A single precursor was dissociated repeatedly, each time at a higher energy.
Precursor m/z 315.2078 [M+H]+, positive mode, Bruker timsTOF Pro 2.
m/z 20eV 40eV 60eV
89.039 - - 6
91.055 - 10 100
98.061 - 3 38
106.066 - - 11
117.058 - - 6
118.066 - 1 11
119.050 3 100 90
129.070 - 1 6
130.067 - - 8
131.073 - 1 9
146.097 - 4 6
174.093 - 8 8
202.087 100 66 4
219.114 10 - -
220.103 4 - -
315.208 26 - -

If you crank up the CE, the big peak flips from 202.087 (C12H12NO2+) to 91.055 (C7H7+).
fragments	219.114 C12H15N2O2+; 202.087 C12H12NO2+; 119.050 C8H7O+; 118.066 C8H8N+; 106.066 C7H8N+; 98.061 C5H8NO+; 91.055 C7H7+
formula	C19H26N2O2
smiles	CCCC1(CNC(=O)c2cccc(CN3CCCC3=O)c2)CC1
